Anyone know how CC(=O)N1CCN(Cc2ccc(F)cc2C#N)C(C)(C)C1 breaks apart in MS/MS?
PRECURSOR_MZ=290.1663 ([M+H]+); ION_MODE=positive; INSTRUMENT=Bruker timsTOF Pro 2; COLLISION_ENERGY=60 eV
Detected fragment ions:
[79.055]=2
[81.071]=3 <C6H9+>
[86.061]=3 <C4H8NO+>
[98.097]=16 <C6H12N+>
[107.030]=33 <C7H4F+>
[134.041]=100 <C8H5FN+>
[140.108]=9 <C8H14NO+>
